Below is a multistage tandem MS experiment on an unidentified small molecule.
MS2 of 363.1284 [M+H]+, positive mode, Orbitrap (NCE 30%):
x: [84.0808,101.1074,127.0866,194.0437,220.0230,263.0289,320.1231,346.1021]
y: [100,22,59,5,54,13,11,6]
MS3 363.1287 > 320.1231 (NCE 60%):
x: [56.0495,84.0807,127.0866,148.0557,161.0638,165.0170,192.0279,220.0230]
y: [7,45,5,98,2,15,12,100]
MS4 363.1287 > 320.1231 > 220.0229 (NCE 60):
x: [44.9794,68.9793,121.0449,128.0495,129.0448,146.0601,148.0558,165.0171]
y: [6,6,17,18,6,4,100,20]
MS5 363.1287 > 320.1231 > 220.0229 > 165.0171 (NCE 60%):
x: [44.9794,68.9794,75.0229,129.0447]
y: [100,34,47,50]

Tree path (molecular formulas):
C17H20FN4O2S+ -(CHNO)-> C16H19FN3OS+ -(C5H12N2)-> C11H7FNOS+ -(C2HNO)-> C9H6FS+
1. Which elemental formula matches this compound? C17H19FN4O2S
2. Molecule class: Thiophene carboxylic acids and derivatives
3. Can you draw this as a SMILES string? NC(=O)Nc1cc(-c2cccc(F)c2)sc1C(=O)NC1CCCNC1
